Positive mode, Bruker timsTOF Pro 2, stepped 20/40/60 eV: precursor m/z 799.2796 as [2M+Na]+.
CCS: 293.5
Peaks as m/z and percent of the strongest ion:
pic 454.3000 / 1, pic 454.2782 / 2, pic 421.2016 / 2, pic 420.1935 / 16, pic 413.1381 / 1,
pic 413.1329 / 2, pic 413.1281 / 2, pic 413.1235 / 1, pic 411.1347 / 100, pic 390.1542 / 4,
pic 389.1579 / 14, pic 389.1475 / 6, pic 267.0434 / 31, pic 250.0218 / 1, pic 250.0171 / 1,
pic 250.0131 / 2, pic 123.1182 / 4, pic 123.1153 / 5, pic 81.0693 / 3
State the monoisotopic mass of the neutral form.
388.1457
Based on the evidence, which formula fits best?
C20H24N2O4S
Precursor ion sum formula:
C40H48N4NaO8S2+
Give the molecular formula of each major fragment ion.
411.1347 C20H24N2NaO4S+; 267.0434 C11H11N2O4S+; 123.1182 C9H15+
What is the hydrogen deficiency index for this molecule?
10
Best-matching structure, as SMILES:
CC(NS(=O)(=O)c1ccc(NC(=O)c2ccco2)cc1)C1CC2CCC1C2
